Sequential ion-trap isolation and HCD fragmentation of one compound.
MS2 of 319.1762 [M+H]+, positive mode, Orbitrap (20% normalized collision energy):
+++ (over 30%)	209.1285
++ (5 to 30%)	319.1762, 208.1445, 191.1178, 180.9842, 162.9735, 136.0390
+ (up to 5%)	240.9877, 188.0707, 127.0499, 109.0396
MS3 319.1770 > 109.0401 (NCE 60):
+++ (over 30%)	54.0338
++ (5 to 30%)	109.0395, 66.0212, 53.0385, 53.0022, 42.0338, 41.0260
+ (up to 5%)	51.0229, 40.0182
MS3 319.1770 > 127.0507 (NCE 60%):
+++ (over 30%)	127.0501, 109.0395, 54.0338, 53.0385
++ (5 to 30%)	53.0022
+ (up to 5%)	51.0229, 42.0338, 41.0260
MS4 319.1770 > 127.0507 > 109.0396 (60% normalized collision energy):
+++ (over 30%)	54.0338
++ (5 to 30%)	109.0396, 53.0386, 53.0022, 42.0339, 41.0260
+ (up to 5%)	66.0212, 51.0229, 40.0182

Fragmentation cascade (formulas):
C16H23N4O3+ -(C11H18N2O2)-> C5H5N2O+
C16H23N4O3+ -(C11H16N2O)-> C5H7N2O2+ -(H2O)-> C5H5N2O+
Question: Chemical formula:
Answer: C16H22N4O3
Question: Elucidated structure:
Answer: Cc1cc(C(=O)NC2CCC(=O)NC2=O)nn1C1CCCCC1
